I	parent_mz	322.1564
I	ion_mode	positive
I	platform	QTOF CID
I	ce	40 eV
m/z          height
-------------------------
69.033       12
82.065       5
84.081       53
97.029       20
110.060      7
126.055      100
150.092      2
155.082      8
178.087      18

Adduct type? [M+H]+. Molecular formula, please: C16H20FN3O3. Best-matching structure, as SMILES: CNC(=O)C1(C(=O)N2CCCC(Oc3ncccc3F)C2)CC1.
